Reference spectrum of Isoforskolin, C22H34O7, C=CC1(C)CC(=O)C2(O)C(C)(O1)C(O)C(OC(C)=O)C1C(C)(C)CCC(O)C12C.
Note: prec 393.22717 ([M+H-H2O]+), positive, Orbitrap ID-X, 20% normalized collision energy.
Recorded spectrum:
175.14774=100; 95.04872=89 C6H7O+; 219.13766=74 C14H19O2+; 119.08519=62 C9H11+; 191.14264=61 C13H19O+
203.14317=48 C14H19O+
